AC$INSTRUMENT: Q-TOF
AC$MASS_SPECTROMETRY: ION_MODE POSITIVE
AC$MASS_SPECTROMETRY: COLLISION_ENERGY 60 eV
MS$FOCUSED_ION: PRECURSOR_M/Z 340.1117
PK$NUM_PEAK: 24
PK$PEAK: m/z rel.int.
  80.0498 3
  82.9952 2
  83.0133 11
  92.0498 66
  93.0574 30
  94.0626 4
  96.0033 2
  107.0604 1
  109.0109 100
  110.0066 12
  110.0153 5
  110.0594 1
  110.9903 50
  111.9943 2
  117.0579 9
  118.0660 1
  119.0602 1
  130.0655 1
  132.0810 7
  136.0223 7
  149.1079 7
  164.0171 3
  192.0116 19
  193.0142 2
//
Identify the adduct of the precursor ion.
[M+H]+
Best-fit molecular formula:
C18H17N3O2S
Fragmentation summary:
192.0116 C9H6NO2S+, 93.0574 C6H7N+, 92.0498 C6H6N+
Connectivity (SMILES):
c1(-c2cccs2)nc(CC(=O)N(Cc2ccccn2)C2CC2)co1
